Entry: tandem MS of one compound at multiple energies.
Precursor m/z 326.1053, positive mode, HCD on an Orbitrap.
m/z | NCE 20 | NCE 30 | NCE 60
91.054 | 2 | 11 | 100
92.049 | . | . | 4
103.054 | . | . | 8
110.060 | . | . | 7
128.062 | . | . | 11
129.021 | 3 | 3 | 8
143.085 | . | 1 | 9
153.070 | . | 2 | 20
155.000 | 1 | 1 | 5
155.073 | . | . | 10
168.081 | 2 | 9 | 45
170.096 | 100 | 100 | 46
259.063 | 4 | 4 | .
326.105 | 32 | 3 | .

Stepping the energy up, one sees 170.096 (C12H12N+) lose its lead to 91.054 (C7H7+).
Q: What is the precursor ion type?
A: [M+H]+
Q: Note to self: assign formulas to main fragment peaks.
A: 170.096 C12H12N+, 168.081 C12H10N+, 153.070 C12H9+, 91.054 C7H7+
Q: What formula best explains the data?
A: C18H16ClN3O
Q: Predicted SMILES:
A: O=C(Nc1ccc(Cl)cn1)C(Cc1ccccc1)n1cccc1
